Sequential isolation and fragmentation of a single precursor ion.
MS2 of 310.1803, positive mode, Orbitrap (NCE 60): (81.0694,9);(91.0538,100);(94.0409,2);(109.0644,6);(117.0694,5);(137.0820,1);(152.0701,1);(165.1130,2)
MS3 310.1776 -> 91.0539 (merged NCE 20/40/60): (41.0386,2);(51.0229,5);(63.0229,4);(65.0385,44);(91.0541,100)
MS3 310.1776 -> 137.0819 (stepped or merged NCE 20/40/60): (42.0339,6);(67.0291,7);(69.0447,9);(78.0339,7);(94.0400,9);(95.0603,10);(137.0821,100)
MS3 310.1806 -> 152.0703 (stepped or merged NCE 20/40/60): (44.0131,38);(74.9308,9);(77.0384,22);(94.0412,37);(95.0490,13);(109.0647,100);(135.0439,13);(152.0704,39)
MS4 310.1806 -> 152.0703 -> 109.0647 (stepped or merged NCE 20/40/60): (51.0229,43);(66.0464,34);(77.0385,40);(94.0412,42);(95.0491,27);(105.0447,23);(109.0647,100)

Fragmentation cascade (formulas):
C20H24NO2+ -(C13H17NO2)-> C7H7+
C20H24NO2+ -(C12H14)-> C8H10NO2+ -(CHNO)-> C7H9O+
adduct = [M+H]+
formula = C20H23NO2
smiles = COc1cccc(C(=O)NC(c2ccccc2)C2CCCC2)c1
